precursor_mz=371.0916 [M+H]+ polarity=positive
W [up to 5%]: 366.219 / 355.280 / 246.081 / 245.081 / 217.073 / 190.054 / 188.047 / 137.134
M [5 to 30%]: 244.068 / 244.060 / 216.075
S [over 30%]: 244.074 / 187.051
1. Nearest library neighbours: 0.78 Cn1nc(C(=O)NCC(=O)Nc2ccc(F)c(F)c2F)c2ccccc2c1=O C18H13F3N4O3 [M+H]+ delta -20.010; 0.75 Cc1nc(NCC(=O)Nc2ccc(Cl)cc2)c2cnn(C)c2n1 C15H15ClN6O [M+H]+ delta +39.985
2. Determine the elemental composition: C18H15ClN4O3
3. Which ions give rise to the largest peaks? 216.075 C11H10N3O2+, 187.051 C10H7N2O2+
4. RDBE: 13
5. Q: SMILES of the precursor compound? Cc1nnc(-c2ccc(C(=O)NCC(=O)Nc3ccc(Cl)cc3)cc2)o1
6. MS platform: Bruker timsTOF Pro 2
7. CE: 20 eV
8. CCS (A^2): 273.4
